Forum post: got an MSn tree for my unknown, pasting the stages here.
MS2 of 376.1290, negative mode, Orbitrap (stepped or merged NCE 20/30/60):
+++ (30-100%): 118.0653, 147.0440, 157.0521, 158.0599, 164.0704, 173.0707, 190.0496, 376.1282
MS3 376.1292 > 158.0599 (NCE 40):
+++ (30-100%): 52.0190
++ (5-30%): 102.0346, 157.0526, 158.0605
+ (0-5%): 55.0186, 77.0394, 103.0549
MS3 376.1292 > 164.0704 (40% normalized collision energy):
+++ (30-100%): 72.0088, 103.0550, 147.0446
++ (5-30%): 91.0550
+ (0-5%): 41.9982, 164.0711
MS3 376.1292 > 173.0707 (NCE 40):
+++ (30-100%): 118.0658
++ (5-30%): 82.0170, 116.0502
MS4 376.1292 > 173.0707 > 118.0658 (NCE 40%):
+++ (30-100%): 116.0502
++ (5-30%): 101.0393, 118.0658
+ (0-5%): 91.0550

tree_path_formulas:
C21H18N3O4- -(C11H10N2O3)-> C10H8NO-
C21H18N3O4- -(C12H8N2O2)-> C9H10NO2-
C21H18N3O4- -(C11H9NO3)-> C10H9N2O- -(C2HNO)-> C8H8N-
{"adduct": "[M-H]-", "formula": "C21H19N3O4", "smiles": "O=C(Cn1nc(-c2ccccc2)ccc1=O)NC(Cc1ccccc1)C(=O)O"}
